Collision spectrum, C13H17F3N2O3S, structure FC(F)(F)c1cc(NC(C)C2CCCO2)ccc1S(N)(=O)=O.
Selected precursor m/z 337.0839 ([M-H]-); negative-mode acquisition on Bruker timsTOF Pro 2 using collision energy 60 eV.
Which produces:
77.965,24 NO2S-
159.033,5
160.036,100 C7H5F3N-
172.039,17
186.054,55 C9H7F3N-
